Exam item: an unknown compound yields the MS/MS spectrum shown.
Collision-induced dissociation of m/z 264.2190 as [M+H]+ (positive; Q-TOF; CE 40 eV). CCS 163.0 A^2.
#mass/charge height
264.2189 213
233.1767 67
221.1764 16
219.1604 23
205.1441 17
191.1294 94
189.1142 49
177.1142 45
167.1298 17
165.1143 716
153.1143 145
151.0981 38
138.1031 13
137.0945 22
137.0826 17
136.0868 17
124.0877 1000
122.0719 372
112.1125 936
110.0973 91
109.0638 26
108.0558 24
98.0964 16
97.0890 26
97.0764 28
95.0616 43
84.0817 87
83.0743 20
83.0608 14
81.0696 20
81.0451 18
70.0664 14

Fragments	165.1143 C8H13N4+; 153.1143 C7H13N4+; 124.0877 C6H10N3+; 122.0719 C6H8N3+; 112.1125 C7H14N+
Formula	C14H25N5
Smiles	CN1CCCC(CN(C)c2ccnc(N(C)C)n2)C1
